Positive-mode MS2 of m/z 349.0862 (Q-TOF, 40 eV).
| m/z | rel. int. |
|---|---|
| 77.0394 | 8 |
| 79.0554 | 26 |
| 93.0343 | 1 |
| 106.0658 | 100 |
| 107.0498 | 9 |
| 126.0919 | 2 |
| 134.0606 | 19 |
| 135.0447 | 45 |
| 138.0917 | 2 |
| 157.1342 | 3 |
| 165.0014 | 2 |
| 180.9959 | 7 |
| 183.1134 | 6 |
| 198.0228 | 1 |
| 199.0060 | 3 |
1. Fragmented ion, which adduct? [M+H]+
2. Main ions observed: 135.0447 C8H7O2+; 134.0606 C8H8NO+; 107.0498 C7H7O+; 106.0658 C7H8N+; 79.0554 C6H7+
3. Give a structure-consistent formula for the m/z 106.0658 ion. C7H8N+
4. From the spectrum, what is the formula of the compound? C16H16N2O5S
5. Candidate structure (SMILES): Cc1c(C(=O)O)cccc1S(=O)(=O)NC(C(N)=O)c1ccccc1
